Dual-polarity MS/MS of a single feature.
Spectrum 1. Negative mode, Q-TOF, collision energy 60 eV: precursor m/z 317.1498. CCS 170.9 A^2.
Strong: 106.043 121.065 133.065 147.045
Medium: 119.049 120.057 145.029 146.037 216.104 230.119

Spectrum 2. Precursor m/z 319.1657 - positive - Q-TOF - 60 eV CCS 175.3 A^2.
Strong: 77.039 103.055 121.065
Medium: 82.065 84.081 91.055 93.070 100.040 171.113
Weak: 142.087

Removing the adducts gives 318.1571 from 317.1498 as [M-H]-; 318.1584 from 319.1657 as [M+H]+.
1. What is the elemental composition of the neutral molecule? C17H22N2O4
2. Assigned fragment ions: from the [M-H]- precursor, 216.104 C13H14NO2-, 147.045 C9H7O2-, 133.065 C9H9O-, 121.065 C8H9O-, 106.043 C7H6O-
3. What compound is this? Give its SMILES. Cc1ccc(CC(=O)N2CCC(CN3CCOC3=O)C2)cc1O
